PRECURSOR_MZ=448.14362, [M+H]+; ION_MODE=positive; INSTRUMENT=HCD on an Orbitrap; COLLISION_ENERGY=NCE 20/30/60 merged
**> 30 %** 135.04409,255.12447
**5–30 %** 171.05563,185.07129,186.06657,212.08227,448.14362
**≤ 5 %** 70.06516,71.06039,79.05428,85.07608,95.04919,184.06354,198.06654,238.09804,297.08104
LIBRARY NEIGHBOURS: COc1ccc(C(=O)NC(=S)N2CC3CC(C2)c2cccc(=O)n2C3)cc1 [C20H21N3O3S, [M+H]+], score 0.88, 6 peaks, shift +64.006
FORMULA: C23H21N5O3S
PRECURSOR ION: C23H22N5O3S+
FRAGMENTS: 297.08104 C15H13N4OS+; 255.12447 C14H15N4O+; 212.08227 C12H10N3O+; 186.06657 C10H8N3O+; 171.05563 C10H7N2O+; 135.04409 C8H7O2+
DIAGNOSTIC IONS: 135.04409 = methylenedioxybenzyl or methoxybenzoyl
SMILES: S=C(NCc1ccc2c(c1)OCO2)N1CCN(c2ncnc3c2oc2ccccc23)CC1
NAME: Amuvatinib
